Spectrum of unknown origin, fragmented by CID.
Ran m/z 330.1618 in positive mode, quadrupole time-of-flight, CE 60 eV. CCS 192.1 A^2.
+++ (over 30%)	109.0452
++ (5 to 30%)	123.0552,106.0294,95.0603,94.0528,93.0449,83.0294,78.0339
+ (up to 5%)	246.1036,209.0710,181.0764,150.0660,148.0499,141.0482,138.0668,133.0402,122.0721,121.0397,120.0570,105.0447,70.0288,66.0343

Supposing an [M+H]+ ion, M works out to 330.1618 - 1.0073 = 329.1545 Da.
Formula: C18H20FN3O2, +1.7 ppm, RDBE 10 (one of 39 candidates at 10 ppm).
Formulas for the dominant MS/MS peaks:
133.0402 C7H5N2O+, loss of C11H16FNO
123.0552 C6H7N2O+, loss of C12H14FNO
121.0397 C6H5N2O+, loss of C12H16FNO
109.0452 C7H6F+, loss of C11H15N3O2; fluorobenzyl
105.0447 C6H5N2+, loss of C12H16FNO2
95.0603 C5H7N2+, loss of C13H14FNO2
94.0528 C5H6N2+, loss of C13H15FNO2
93.0449 C5H5N2+, loss of C13H16FNO2
78.0339 C5H4N+, loss of C13H17FN2O2
Everything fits CC(C)(C)C(=O)Nc1ccc(C(=O)NCc2ccc(F)cc2)cn1, a C18H20FN3O2 molecule.
